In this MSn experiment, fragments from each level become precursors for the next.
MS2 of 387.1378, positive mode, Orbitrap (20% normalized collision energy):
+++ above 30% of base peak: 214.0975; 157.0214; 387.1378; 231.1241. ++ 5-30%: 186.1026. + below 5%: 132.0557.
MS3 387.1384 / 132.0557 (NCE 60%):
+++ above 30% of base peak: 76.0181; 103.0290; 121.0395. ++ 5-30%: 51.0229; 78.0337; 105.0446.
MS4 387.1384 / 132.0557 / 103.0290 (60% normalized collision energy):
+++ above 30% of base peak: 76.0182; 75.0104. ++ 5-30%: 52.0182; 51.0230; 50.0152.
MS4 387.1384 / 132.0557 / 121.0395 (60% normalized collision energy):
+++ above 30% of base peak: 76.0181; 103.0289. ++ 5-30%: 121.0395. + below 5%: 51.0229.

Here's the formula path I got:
C20H21ClFN4O+, minus C13H15ClFNO gives C7H6N3+, minus CH3N gives C6H3N2+
Question: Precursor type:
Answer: [M+H]+
Question: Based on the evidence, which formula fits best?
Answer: C20H20ClFN4O
Question: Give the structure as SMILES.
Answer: CC(NC(=O)C1CCN(c2ccc(C#N)cn2)CC1)c1ccc(Cl)c(F)c1
